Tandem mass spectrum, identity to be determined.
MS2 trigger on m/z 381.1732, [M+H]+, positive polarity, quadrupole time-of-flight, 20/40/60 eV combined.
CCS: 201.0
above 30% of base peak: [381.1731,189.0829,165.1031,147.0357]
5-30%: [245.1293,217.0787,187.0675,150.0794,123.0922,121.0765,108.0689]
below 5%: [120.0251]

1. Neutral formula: C21H21FN4O2
2. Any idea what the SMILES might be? CC(=O)Nc1ccc(N(C)C(=O)C2CCN(c3ccc(C#N)cc3F)C2)cc1
